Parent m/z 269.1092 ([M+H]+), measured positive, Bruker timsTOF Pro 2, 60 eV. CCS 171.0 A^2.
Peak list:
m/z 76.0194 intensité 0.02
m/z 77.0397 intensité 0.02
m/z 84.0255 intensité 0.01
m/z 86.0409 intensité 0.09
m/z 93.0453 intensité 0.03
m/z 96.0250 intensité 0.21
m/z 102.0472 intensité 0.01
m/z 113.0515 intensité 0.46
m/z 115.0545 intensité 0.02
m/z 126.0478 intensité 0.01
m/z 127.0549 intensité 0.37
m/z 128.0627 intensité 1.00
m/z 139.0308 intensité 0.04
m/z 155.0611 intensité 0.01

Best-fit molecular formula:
C16H13FN2O
SMILES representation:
O=C(Nc1cncc(F)c1)C1C2Cc3ccccc3C21
